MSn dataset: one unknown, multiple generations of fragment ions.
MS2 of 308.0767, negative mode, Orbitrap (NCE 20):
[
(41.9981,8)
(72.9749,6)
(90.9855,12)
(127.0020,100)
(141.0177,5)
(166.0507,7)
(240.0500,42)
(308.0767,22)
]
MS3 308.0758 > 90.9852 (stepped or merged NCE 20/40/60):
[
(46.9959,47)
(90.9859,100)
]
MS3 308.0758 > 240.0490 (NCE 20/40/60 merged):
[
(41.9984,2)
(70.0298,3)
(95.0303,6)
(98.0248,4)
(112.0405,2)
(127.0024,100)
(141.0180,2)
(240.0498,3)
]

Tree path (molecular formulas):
C15H15FNO3S- -(CH5FO2)-> C14H10NOS-
Adduct: [M-H]-
Formula: C15H16FNO3S
Smiles: CC(O)(CNC(=O)CSc1ccc(F)cc1)c1ccco1
